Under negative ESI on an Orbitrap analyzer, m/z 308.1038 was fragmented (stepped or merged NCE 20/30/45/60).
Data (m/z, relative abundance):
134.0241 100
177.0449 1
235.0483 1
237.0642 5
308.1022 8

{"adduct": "[M-H]-", "candidate_formulas": "C17H15N3O3 (-0.9 ppm), C8H17FN7O3P (-1.2 ppm), C12H15F4N3O2 (+3.4 ppm), C12H24ClN3S2 (+3.4 ppm); 21 CHNOPSFCl formulas within 5 ppm", "formula": "C17H15N3O3", "precursor_ion": "C17H14N3O3-", "fragments": "134.0241 C7H4NO2-", "groups": "amide; benzene ring", "smiles": "O=C(CCn1c(=O)oc2ccccc21)NN=Cc1ccccc1"}
